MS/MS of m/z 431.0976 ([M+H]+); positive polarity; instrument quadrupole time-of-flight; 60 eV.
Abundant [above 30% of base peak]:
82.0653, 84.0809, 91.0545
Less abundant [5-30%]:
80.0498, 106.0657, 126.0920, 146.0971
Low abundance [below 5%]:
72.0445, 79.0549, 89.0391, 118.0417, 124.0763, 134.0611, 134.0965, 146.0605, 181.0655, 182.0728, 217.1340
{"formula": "C21H23BrN2O3", "rdbe": "11", "smiles": "CC(=O)N1CCC(NC(=O)C(Oc2ccccc2Br)c2ccccc2)CC1"}
